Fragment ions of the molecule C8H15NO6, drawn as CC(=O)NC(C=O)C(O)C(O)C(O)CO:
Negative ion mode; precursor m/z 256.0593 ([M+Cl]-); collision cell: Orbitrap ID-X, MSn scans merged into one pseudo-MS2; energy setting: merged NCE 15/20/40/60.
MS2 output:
#1 256.059 / 999
#2 220.083 / 69 C8H14NO6-
#3 160.061 / 55 C6H10NO4-
#4 119.035 / 147 C4H7O4-
#5 101.024 / 136 C4H5O3-
#6 100.040 / 84 C4H6NO2-
#7 89.024 / 47 C3H5O3-
#8 71.014 / 23 C3H3O2-
#9 59.014 / 103 C2H3O2-
#10 55.019 / 90 C3H3O-
